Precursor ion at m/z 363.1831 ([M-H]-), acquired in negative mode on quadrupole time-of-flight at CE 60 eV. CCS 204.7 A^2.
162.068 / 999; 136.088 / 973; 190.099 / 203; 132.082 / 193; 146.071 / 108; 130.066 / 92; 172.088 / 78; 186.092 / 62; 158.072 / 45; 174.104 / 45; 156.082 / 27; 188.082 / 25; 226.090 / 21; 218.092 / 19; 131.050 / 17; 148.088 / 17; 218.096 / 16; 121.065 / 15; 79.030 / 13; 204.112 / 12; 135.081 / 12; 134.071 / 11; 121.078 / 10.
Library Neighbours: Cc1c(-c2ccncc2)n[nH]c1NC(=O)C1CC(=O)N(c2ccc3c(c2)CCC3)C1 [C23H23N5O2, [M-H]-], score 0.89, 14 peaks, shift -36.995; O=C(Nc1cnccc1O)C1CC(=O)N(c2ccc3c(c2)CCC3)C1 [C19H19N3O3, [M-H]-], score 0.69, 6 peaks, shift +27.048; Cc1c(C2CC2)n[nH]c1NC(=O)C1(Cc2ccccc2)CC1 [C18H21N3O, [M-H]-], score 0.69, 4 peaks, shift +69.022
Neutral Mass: 364.1899
Candidate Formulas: C21H24N4O2 (+1.2 ppm), C15H30Cl2N6 (-1.4 ppm), C21H32OS2 (+2.5 ppm), C10H26F2N6O6 (+6.0 ppm), C13H25FN6O5 (+9.1 ppm); 51 CHNOPSFCl formulas within 10 ppm
Formula: C21H24N4O2
Fragments: 190.099 C10H12N3O-, 162.068 C8H8N3O-, 146.071 C8H8N3-, 136.088 C7H10N3-, 132.082 C9H10N-
Smiles: Cc1c(C2CC2)n[nH]c1NC(=O)C1CC(=O)N(c2ccc3c(c2)CCC3)C1
